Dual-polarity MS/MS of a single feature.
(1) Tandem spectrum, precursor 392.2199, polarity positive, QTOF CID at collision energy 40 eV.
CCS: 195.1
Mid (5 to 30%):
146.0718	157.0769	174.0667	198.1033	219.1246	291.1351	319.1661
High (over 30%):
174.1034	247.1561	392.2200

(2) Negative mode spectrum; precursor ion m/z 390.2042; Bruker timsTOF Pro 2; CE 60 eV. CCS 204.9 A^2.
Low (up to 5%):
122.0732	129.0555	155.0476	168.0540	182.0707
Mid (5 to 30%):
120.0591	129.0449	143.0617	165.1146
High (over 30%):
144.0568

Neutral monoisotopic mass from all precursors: 391.2126 from 392.2199 as [M+H]+; 391.2115 from 390.2042 as [M-H]-.
{"formula": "C21H25N7O", "fragments": "from the [M+H]+ precursor, 291.1351 C16H15N6+, 247.1561 C13H19N4O+, 219.1246 C11H15N4O+, 174.1034 C10H12N3+, 146.0718 C8H8N3+", "smiles": "Cc1nc(C(=O)N(C)C)nc(N2CCC(Nc3ccnc4ncccc34)C2)c1C"}
